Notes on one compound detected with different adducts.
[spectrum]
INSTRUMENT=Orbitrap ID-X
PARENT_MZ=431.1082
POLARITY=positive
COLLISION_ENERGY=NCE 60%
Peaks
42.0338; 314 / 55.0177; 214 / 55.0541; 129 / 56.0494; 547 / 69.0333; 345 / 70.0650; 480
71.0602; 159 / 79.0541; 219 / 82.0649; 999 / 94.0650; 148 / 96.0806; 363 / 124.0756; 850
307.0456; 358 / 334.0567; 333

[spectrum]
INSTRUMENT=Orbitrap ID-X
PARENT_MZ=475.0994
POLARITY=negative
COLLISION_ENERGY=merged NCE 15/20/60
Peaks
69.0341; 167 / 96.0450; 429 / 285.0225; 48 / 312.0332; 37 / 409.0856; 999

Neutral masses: 430.1009 from 431.1082 as [M+H]+; 430.1012 from 475.0994 as [M+HCOO]-.
What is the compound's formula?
C21H17ClF2N4O2
Note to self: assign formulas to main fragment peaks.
from the [M+H]+ precursor, 124.0756 C7H10NO+, 96.0806 C6H10N+, 82.0649 C5H8N+, 70.0650 C4H8N+, 56.0494 C3H6N+
2D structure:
C=CC(=O)N1CCN(c2ncnc3c(F)c(-c4c(O)cccc4F)c(Cl)cc23)CC1
